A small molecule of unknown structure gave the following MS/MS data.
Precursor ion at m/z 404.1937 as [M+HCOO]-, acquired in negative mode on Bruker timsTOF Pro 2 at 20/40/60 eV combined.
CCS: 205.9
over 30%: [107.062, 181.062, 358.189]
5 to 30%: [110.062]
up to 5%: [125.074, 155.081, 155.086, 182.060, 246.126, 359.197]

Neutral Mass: 359.1957
Precursor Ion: C19H26N5O5-
Fragments: 359.197 C18H25N5O3-, 358.189 C18H24N5O3-, 155.081 C7H11N2O2-, 110.062 C6H8NO-, 107.062 C6H7N2-
Neutral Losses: CH2O2 (formic acid from the adduct) to 358.189
Formula: C18H25N5O3
Rdbe: 9
Groups: urea, pyridine
Smiles: Cc1ccc(NC(=O)NC(c2nc(C(C)C)no2)C2CCOCC2)cn1
